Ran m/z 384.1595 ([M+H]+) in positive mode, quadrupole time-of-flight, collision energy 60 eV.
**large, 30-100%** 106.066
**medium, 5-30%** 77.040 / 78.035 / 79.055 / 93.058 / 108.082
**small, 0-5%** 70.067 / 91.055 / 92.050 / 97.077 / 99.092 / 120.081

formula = C20H22ClN5O
smiles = Cc1ncccc1CN1CCN(Cc2nc(-c3ccc(Cl)cc3)no2)CC1
